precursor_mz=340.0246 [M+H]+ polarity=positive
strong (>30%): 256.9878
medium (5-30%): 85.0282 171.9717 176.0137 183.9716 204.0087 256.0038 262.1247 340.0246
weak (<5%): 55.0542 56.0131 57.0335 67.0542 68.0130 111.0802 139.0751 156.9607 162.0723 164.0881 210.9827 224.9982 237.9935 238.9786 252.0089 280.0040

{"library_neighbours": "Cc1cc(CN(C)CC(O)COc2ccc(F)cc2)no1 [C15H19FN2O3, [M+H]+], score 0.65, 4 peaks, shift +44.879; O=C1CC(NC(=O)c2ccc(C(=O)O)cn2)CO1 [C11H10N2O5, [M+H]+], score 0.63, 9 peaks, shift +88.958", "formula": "C14H11Cl2N3O3", "groups": "lactone; amide; benzene ring; imidazole; aryl chloride", "smiles": "O=C1CC(NC(=O)c2cn(-c3ccc(Cl)c(Cl)c3)cn2)CO1", "instrument": "Orbitrap ID-X", "collision_energy": "stepped or merged NCE 20/30/60"}
